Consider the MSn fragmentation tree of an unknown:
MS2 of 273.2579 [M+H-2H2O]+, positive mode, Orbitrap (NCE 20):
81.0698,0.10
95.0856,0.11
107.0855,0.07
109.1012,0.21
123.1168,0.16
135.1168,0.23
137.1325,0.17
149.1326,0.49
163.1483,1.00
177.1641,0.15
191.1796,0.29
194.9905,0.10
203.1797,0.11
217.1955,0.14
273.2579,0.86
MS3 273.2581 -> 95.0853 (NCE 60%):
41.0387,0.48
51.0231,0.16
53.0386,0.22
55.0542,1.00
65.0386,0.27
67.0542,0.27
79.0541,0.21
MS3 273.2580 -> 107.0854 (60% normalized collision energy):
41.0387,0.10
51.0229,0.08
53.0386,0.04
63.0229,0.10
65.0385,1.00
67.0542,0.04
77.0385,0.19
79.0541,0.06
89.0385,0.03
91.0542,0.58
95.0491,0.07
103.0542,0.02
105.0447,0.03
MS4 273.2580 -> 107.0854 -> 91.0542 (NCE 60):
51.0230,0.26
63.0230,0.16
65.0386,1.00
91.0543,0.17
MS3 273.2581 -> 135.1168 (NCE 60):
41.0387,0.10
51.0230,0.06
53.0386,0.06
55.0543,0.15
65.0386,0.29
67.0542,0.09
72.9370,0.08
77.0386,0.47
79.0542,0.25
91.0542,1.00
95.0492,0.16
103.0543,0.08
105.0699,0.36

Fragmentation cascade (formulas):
C20H33+ -(C13H22)-> C7H11+
C20H33+ -(C12H22)-> C8H11+ -(CH4)-> C7H7+
C20H33+ -(C10H18)-> C10H15+
1. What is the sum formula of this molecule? C20H36O2
2. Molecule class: Diterpenoids
3. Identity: Sclareol
4. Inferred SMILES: C=CC(C)(O)CCC1C(C)(O)CCC2C(C)(C)CCCC21C
